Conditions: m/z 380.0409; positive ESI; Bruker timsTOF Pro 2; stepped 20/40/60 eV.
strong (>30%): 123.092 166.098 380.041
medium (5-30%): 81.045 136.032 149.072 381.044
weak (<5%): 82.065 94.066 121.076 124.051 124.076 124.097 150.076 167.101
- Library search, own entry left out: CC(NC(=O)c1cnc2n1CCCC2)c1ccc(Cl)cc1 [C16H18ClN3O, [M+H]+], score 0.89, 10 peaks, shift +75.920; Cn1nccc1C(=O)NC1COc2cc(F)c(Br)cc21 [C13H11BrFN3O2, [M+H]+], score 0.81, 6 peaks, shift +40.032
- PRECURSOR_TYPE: [M+H]+
- So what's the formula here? C16H15BrFN3O2
- Give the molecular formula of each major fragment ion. 149.072 C8H9N2O+, 81.045 C4H5N2+
- Identify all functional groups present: amide, benzene ring, pyrazole, aryl fluoride, aryl bromide
- Any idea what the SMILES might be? O=C(NC1COc2cc(F)c(Br)cc21)c1cnn2c1CCCC2
